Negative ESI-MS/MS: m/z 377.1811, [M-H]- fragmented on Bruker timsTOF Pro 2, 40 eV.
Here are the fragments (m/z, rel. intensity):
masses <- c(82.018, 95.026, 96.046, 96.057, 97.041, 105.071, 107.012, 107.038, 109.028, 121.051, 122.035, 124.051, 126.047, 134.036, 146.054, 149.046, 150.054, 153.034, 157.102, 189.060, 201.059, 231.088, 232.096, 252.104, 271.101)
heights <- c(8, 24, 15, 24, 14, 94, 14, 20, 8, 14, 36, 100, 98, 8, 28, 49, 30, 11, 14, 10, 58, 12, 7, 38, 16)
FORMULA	C19H24F2N4O2
FRAGMENTS	126.047 C5H5FN3-, 124.051 C5H6N3O-, 105.071 C8H9-
SMILES	Cc1cccc(CC2(O)CCN(C(=O)Nc3cnn(C)c3C(F)F)CC2)c1
